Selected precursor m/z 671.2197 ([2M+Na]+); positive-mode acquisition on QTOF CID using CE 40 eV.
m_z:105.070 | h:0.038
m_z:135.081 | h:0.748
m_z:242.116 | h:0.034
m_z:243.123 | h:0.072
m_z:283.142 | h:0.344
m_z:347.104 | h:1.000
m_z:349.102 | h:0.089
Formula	C15H20N2O4S
Fragments	347.104 C15H20N2NaO4S+, 135.081 C9H11O+, 105.070 C8H9+
Smiles	COc1ccc(C)cc1CS(=O)(=O)Cc1nnc(C(C)C)o1
